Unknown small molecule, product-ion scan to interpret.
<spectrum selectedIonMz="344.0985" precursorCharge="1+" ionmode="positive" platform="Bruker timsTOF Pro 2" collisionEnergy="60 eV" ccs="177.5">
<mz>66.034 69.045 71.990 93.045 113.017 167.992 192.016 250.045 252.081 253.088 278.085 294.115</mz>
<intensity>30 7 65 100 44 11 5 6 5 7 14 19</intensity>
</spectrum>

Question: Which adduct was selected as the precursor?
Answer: [M+H]+
Question: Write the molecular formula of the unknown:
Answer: C16H14FN5OS
Question: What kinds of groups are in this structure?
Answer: amide; benzene ring; imidazole; aryl fluoride
Question: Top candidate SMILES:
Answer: Cc1cnc(C(=O)Nc2cc(F)ccc2Sc2nccn2C)cn1
Question: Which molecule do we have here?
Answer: N-{5-fluoro-2-[(1-methyl-1H-imidazol-2-yl)sulfanyl]phenyl}-5-methylpyrazine-2-carboxamide
